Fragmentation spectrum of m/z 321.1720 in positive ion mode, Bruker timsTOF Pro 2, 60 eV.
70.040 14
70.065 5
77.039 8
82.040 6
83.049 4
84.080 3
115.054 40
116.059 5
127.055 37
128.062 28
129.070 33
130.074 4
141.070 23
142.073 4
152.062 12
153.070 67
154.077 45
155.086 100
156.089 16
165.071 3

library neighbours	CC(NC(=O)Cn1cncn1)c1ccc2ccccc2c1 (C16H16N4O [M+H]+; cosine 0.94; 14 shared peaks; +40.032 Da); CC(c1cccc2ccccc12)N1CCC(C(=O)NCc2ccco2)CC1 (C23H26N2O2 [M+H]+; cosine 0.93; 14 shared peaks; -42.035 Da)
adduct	[M+H]+
formula	C19H20N4O
precursor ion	C19H21N4O+
fragments	155.086 C12H11+; 154.077 C12H10+; 153.070 C12H9+; 141.070 C11H9+; 129.070 C10H9+; 128.062 C10H8+; 127.055 C10H7+; 70.040 C2H4N3+
diagnostic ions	77.039 = phenyl
groups	amide; benzene ring
smiles	CC(c1ccc2ccccc2c1)N(C(=O)Cn1cncn1)C1CC1
name	N-cyclopropyl-N-[1-(naphthalen-2-yl)ethyl]-2-(1H-1,2,4-triazol-1-yl)acetamide
